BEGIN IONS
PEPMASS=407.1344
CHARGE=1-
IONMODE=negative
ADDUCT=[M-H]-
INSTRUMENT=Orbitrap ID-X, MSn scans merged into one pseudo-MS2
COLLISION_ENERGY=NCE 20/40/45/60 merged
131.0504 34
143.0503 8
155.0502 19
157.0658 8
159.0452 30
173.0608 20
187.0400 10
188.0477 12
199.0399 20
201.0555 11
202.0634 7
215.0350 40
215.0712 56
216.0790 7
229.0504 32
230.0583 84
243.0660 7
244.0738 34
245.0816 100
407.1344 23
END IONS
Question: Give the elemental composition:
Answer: C20H24O9
Question: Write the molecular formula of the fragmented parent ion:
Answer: C20H23O9-
Question: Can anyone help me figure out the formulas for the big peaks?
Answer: 245.0816 C14H13O4-; 244.0738 C14H12O4-; 230.0583 C13H10O4-; 229.0504 C13H9O4-; 215.0712 C13H11O3-; 199.0399 C12H7O3-; 173.0608 C11H9O2-; 155.0502 C11H7O-
Question: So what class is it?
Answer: Organic oxygen compounds / Organooxygen compounds
Question: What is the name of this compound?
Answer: Tinnevellin glucoside
Question: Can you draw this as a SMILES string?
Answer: COc1cc(OC2OC(CO)C(O)C(O)C2O)cc2cc(C)c(C(C)=O)c(O)c12
